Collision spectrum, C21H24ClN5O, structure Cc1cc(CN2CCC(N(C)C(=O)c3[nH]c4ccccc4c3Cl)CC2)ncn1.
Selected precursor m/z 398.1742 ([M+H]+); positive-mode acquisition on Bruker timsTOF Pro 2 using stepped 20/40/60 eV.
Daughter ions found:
# above 30% of base peak
190.135 136.087 398.174
# 5-30%
108.068 83.073 221.176
Collision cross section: 199.7
